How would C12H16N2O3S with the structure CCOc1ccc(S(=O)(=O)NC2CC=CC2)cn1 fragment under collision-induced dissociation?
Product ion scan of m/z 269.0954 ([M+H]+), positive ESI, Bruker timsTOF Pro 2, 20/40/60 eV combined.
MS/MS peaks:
| m/z | rel. int. | ion |
|---|---|---|
| 66.0343 | 3 | C4H4N+ |
| 77.0263 | 8 | C5H3N+ |
| 78.0342 | 24 | C5H4N+ |
| 79.9805 | 3 | H2NO2S+ |
| 82.0655 | 22 | C5H8N+ |
| 93.0452 | 5 |  |
| 94.0291 | 9 | C5H4NO+ |
| 95.0370 | 36 | C5H5NO+ |
| 111.0555 | 2 |  |
| 112.0395 | 3 |  |
| 157.0072 | 23 | C5H5N2O2S+ |
| 160.0068 | 3 | C5H6NO3S+ |
| 175.0178 | 88 | C5H7N2O3S+ |
| 177.0145 | 5 |  |
| 241.0647 | 100 | C10H13N2O3S+ |
| 269.0958 | 46 | C12H17N2O3S+ |
